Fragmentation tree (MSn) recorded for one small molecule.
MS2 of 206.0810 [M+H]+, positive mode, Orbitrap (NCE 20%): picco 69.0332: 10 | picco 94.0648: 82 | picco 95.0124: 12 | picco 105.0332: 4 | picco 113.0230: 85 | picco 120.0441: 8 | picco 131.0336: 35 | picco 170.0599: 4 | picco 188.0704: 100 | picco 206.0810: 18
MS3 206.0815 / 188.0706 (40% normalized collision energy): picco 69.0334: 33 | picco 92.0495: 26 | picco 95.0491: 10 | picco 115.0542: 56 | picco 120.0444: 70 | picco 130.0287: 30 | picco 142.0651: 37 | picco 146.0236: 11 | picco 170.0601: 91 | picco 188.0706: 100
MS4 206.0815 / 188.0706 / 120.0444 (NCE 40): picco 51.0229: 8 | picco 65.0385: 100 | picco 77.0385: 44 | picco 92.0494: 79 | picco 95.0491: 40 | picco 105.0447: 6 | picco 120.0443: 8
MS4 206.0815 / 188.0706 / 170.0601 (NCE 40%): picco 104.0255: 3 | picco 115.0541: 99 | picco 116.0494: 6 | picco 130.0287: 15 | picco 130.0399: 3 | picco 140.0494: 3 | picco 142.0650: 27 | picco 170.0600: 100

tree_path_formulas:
C11H12NO3+, minus H2O gives C11H10NO2+, minus C4H4O gives C7H6NO+
C11H12NO3+, minus H2O gives C11H10NO2+, minus H2O gives C11H8NO+
What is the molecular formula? C11H11NO3
Can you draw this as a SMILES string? O=C(O)C1(C(=O)Nc2ccccc2)CC1
